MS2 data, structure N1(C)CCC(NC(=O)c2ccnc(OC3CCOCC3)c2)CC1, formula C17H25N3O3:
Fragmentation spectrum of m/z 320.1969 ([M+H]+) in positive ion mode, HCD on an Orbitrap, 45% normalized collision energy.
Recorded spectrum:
mz = [98.0961, 320.1964, 236.1394, 70.0649, 173.1073, 205.0971, 55.0541, 289.1548, 96.0805, 122.0234, 44.0494, 177.0654, 206.0812]
y = [100, 15, 14, 13, 10, 8, 6, 4, 4, 3, 3, 2, 2]
assignment = ["C6H12N+", "C17H26N3O3+", "C12H18N3O2+", "C4H8N+", "C11H13N2+", "C11H13N2O2+", "C4H7+", "C16H21N2O3+", "C6H10N+", "C6H4NO2+", "C2H6N+", "C9H9N2O2+", "C11H12NO3+"]
